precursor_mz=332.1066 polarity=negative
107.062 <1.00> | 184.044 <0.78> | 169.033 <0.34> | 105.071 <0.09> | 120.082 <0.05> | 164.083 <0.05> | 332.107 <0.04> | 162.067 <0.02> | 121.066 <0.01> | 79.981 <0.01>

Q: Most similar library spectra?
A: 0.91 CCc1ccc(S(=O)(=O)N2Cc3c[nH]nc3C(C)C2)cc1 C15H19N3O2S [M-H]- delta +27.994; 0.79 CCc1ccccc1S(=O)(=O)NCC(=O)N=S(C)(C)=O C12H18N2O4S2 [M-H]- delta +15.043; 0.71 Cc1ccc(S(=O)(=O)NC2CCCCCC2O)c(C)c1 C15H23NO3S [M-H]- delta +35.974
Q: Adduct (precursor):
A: [M-H]-
Q: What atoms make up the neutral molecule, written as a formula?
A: C16H19N3O3S
Q: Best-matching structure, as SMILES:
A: Cc1ccc(C)c(S(=O)(=O)NCC(=O)Nc2ccc(C)nc2)c1
Q: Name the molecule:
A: 2-(2,5-dimethylbenzenesulfonamido)-N-(6-methylpyridin-3-yl)acetamide
Q: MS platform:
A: Bruker timsTOF Pro 2
Q: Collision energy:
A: 40 eV
Q: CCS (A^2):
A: 182.0
